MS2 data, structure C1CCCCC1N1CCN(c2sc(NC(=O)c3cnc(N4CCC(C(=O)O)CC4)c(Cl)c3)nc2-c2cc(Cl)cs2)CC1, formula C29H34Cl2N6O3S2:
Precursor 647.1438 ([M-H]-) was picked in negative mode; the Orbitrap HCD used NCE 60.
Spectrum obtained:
m/z	relative abundance
57.975	100
253.961	100
307.059	96
211.926	72
268.984	51
254.969	48
380.089	39
226.950	36
297.003	30
240.953	29
241.961	28
281.956	20
228.953	18
227.946	16
281.992	15
220.064	9
